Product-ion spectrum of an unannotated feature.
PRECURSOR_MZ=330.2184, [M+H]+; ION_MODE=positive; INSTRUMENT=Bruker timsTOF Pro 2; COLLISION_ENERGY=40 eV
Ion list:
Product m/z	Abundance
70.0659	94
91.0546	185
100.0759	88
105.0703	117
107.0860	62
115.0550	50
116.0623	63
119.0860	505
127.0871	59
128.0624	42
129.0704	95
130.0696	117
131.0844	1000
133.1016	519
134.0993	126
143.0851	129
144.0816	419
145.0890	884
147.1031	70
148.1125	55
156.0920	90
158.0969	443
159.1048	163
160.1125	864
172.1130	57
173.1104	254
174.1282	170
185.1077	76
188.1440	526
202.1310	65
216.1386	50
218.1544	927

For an [M+H]+ ion, the uncharged species has mass 330.2184 - 1.0073 = 329.2111 Da.
20 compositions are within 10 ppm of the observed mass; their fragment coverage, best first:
C19H27N3O2 +2.4 ppm, 78%
C12H24FN9O +7.1 ppm, 64%
C24H27N -9.8 ppm, 64%
C14H25F2N7 -8.6 ppm, 52%
m/z 218.1544 is explained by C19H27N3O2 as C14H20NO+; no subformula of C24H27N matches it.
The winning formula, C19H27N3O2, shows a +2.4 ppm deviation and RDBE 8.
Fragment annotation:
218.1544 C14H20NO+, loss of C5H8N2O
188.1440 C13H18N+, loss of C6H10N2O2
160.1125 C11H14N+, loss of C8H14N2O2
145.0890 C10H11N+, loss of C9H17N2O2
131.0844 C10H11+, loss of C9H17N3O2
Suggested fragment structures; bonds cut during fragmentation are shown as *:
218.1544 *CN1CC(c2cc(C)ccc2C)OCC1C
131.0844 *CC(*)c1cc(C)ccc1C
The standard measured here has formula C19H27N3O2 and structure CCCc1nc(CN2CC(c3cc(C)ccc3C)OCC2C)no1.
